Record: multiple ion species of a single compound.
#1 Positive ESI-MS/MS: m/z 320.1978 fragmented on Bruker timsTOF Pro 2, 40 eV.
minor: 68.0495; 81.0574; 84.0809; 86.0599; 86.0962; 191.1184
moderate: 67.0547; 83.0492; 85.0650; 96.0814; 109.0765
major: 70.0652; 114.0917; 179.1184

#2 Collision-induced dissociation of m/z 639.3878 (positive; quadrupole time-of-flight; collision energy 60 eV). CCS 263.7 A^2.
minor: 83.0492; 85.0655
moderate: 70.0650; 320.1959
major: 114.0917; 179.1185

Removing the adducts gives 319.1905 from 320.1978 as [M+H]+; 319.1903 from 639.3878 as [2M+H]+.
formula	C17H25N3O3
fragments	from the [M+H]+ precursor, 179.1184 C10H15N2O+, 114.0917 C6H12NO+, 109.0765 C6H9N2+, 85.0650 C5H9O+, 70.0652 C4H8N+
smiles	CC(C)C(=O)Nc1ccc(NC(=O)CNCC2CCCO2)cc1
